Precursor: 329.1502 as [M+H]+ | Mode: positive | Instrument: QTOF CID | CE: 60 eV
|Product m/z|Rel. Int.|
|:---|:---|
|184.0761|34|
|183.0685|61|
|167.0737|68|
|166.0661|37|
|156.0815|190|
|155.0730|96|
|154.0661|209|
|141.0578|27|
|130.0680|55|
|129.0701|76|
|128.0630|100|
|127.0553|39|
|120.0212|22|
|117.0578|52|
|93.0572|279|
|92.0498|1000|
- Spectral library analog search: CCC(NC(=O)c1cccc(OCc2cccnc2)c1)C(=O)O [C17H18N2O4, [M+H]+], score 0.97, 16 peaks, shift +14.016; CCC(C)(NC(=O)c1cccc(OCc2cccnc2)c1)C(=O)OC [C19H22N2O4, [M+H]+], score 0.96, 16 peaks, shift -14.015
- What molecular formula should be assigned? C18H20N2O4
- Main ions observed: 167.0737 C12H9N+, 156.0815 C11H10N+, 154.0661 C11H8N+, 93.0572 C6H7N+, 92.0498 C6H6N+
- Canonical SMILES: c1cc(OCc2cccnc2)cc(C(=O)NC(CCC)C(=O)O)c1
